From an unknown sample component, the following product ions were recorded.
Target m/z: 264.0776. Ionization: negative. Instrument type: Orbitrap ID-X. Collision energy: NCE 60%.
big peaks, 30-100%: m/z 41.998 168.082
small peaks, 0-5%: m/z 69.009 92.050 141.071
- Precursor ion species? [M-H]-
- Elemental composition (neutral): C15H11N3O2
- Which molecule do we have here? DHODH-IN-11
- Any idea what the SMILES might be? N#CC(=NO)C(=O)Nc1ccc(-c2ccccc2)cc1
